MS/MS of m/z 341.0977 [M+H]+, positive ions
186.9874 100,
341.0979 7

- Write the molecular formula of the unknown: C14H21BrN4O
- Write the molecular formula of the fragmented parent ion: C14H22BrN4O+
- Main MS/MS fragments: 186.9874 C6H8BrN2+
- Precursor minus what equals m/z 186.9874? C8H14N2O
- Groups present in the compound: lactam; tertiary amine; piperidine; pyrazole; aryl bromide
- Suggested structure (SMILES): Cc1nn(C)c(CN2CCCC3C(=O)N(C)CC32)c1Br
- Instrument: Bruker timsTOF Pro 2
- Collision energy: 20/40/60 eV combined
- CCS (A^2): 166.0
